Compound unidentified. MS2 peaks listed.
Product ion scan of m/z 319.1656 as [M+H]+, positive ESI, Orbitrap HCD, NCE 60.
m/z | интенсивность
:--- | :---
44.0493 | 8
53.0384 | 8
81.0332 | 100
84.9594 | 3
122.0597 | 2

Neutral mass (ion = [M+H]+): 319.1656 - 1.0073 = 318.1583 Da.
Mass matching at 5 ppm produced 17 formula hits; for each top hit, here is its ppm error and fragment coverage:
C10H22N8O2S -1.0 ppm, 97%
C17H22N2O4 +1.2 ppm, 97%
C14H23FN2O5 -2.4 ppm, 97%
C12H23ClN6O2 +3.8 ppm, 97%
C11H23N6O3P +4.4 ppm, 97%
Candidate C17H22N2O4 preferred (+1.2 ppm, RDBE 8); candidates such as C10H22N8O2S achieve the same coverage only with more heteroatom kinds.
Going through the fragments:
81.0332 C5H5O+, loss of C12H18N2O3
53.0384 C4H5+, loss of C13H18N2O4
44.0493 C2H6N+, loss of C15H17NO4
Observed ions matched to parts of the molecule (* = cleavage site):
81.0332 *Cc1ccoc1
Note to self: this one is CCOc1ccc(NC(=O)N(CCOC)Cc2ccoc2)cc1, C17H22N2O4.
